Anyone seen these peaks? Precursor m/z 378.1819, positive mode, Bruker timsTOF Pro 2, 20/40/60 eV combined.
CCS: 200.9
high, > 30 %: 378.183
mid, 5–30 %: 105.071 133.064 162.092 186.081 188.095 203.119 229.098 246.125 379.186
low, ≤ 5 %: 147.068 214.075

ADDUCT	[M+H]+
NEUTRAL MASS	377.1739
PRECURSOR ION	C22H24N3O3+
FRAGMENTS	246.125 C13H16N3O2+, 229.098 C13H13N2O2+, 203.119 C12H15N2O+, 188.095 C11H12N2O+, 186.081 C11H10N2O+, 162.092 C10H12NO+, 133.064 C9H9O+, 105.071 C8H9+
FORMULA	C22H23N3O3
RDBE	13
GROUPS	amide; methoxy; benzene ring; pyrazole
SMILES	CCc1c(C(=O)NC2CCOc3ccccc32)cnn1-c1ccc(OC)cc1
NAME	N-(3,4-dihydro-2H-1-benzopyran-4-yl)-5-ethyl-1-(4-methoxyphenyl)-1H-pyrazole-4-carboxamide
